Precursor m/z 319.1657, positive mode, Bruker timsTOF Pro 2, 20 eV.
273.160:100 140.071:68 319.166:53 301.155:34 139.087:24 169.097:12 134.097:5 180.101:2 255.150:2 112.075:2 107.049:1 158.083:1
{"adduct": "[M+H]+", "formula": "C17H22N2O4", "fragments": "301.155 C17H21N2O3+; 273.160 C16H21N2O2+; 169.097 C8H13N2O2+; 140.071 C7H10NO2+; 139.087 C7H11N2O+", "neutral_losses": "H2O (water) to 301.155, CH2O2 (formic acid (or H2O + CO)) to 273.160", "smiles": "CN1CCC(C(=O)NCC(C)(C(=O)O)c2ccccc2)CC1=O"}
